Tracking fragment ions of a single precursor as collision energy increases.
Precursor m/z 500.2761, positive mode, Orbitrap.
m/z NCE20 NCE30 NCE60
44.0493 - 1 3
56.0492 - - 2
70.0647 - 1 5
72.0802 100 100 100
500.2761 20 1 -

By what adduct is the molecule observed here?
[M+H]+
Determine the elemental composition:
C28H33N7O2
What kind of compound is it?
Indoles and derivatives / N-alkylindoles
Canonical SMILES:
C=CC(=O)Nc1cc(Nc2nccc(-c3cn(C)c4ccccc34)n2)c(OC)cc1N(C)CCN(C)C
Structure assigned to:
osimertinib
